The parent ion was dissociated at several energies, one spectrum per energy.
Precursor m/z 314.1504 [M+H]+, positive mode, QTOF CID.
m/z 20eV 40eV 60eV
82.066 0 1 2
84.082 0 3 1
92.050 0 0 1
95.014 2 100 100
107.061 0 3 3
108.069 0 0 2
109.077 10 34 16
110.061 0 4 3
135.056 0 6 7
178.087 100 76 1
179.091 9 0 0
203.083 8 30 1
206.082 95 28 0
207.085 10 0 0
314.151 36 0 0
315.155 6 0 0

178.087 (C10H12NO2+) rules the low-energy spectrum, and 95.014 (C5H3O2+) rules the high-energy one.
{"fragments": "206.082 C11H12NO3+, 203.083 C11H11N2O2+, 178.087 C10H12NO2+, 109.077 C6H9N2+, 95.014 C5H3O2+", "formula": "C17H19N3O3", "smiles": "Cc1ncccc1NC(=O)C1CCCCN1C(=O)c1ccco1"}
